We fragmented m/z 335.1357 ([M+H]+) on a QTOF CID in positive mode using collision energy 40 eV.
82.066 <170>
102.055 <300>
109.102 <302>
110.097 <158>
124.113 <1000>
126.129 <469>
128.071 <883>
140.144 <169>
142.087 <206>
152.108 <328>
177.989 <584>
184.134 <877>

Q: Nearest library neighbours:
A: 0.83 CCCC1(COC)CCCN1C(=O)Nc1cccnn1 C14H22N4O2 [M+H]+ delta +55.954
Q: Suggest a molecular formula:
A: C13H20F2N4O2S
Q: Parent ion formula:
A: C13H21F2N4O2S+
Q: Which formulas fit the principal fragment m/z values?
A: 184.134 C10H18NO2+, 177.989 C4H2F2N3OS+, 126.129 C8H16N+, 124.113 C8H14N+, 109.102 C8H13+
Q: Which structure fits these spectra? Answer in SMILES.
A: CCCC1(COC)CCCN1C(=O)Nc1nnc(C(F)F)s1
